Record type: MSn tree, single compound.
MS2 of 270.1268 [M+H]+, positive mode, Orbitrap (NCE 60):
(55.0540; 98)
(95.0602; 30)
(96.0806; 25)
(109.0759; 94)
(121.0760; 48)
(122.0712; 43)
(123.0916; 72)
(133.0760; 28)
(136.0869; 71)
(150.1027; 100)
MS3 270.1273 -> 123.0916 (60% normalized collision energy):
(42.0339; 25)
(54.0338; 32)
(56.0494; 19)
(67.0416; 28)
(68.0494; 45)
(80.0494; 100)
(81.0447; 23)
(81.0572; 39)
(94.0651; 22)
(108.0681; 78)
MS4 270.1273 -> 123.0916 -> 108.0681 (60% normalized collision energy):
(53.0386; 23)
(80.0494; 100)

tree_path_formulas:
C12H20N3O2S+ -(C5H9NO2S)-> C7H11N2+ -(CH3)-> C6H8N2+
{"formula": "C12H19N3O2S", "smiles": "C=CCCS(=O)(=O)N1CCCc2c(cnn2C)C1"}
